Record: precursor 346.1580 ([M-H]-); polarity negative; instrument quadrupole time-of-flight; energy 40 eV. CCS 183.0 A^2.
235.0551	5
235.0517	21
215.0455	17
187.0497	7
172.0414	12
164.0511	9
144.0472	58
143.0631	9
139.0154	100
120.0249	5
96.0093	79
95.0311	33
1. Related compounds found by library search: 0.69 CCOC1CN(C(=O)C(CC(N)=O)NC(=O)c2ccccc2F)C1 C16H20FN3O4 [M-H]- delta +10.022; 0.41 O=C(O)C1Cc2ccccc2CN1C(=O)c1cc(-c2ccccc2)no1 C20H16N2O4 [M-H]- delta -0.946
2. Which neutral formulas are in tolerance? C13H26ClN7S (-1.8 ppm), C18H22FN3O3 (+2.2 ppm), C15H26ClF4NO (+4.0 ppm), C18H25ClF3N (+7.2 ppm), C15H26FN3O3S (-7.5 ppm); 52 CHNOPSFCl formulas within 10 ppm
3. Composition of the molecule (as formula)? C18H22FN3O3
4. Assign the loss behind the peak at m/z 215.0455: C7H14FN
5. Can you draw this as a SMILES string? NC(=O)CC(NC(=O)c1ccccc1F)C(=O)N1CCCC2(CC2)C1
